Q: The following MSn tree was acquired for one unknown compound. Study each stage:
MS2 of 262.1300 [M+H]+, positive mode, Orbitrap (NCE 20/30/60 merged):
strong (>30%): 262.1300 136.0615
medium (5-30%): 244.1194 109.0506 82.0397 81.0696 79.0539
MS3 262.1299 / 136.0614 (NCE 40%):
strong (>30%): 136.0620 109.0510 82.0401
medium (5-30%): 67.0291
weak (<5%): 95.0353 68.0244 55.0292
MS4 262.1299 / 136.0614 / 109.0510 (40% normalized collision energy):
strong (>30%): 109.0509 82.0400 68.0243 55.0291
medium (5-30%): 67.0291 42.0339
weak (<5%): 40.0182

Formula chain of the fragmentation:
C12H16N5O2+, minus C7H10O2 gives C5H6N5+, minus CHN gives C4H5N4+
- What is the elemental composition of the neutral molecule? C12H15N5O2
- Propose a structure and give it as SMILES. O=C(O)C1CCC(Nc2nccn3cnnc23)CC1
